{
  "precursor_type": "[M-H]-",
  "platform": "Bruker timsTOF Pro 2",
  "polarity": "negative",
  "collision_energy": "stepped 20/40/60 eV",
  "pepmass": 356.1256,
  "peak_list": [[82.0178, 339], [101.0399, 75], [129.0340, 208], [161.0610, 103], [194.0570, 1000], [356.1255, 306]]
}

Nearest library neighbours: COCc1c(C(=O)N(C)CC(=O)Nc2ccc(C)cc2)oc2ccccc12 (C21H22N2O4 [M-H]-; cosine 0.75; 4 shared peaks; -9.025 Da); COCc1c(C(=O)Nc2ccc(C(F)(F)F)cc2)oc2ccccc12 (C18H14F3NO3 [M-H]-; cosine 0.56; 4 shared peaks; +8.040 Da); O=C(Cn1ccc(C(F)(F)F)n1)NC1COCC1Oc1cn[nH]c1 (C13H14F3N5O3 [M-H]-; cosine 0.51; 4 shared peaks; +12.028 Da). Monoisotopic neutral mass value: 357.1325. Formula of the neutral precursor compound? C18H19N3O5. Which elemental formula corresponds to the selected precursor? C18H18N3O5-. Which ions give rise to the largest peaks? 194.0570 C8H8N3O3-; 129.0340 C9H5O-; 82.0178 C3H2N2O-. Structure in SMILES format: COCc1c(C(=O)NC2COCC2Oc2cn[nH]c2)oc2ccccc12.
